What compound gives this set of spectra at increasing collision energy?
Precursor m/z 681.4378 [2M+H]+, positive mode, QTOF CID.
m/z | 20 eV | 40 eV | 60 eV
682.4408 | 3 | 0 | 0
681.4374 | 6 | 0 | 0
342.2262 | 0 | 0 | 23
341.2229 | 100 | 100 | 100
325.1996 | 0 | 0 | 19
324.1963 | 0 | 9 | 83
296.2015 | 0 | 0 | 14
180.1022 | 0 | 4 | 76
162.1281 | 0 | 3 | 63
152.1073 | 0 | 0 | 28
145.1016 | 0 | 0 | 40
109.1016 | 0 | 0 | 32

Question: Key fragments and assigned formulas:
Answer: 341.2229 C21H29N2O2+; 324.1963 C21H26NO2+; 296.2015 C20H26NO+; 180.1022 C10H14NO2+; 162.1281 C11H16N+; 152.1073 C9H14NO+; 145.1016 C11H13+; 109.1016 C8H13+
Question: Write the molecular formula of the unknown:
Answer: C21H28N2O2
Question: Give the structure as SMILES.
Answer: O=C1CC(C(=O)NCC2CCc3ccccc3C2)C2CCCCC2N1
